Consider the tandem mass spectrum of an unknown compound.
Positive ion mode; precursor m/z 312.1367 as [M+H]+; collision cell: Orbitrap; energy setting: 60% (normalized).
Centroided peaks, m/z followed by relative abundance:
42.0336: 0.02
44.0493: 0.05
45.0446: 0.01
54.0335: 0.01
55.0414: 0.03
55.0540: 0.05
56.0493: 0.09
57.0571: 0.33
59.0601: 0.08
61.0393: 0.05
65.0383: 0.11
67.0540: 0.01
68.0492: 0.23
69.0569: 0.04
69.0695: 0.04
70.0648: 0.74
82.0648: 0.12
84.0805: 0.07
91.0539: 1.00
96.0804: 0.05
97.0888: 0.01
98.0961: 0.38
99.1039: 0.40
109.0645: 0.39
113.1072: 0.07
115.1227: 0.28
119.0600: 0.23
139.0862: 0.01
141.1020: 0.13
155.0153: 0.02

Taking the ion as [M+H]+, the neutral mass is 312.1367 - 1.0073 = 311.1294 Da.
Of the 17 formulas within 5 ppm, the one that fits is C14H21N3O3S (-3.0 ppm, RDBE 6).
Assigned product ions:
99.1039 C6H13N+, loss of C8H9N2O3S
98.0961 C6H12N+, loss of C8H10N2O3S
91.0539 C7H7+, loss of C7H15N3O3S
70.0648 C4H8N+, loss of C10H14N2O3S
57.0571 C3H7N+, loss of C11H15N2O3S
Spectrum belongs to tolazamide (C14H21N3O3S); structure given as c1cc(S(=O)(=O)NC(=O)NN2CCCCCC2)ccc1C.
What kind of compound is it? Benzene and substituted derivatives / Benzenesulfonamides
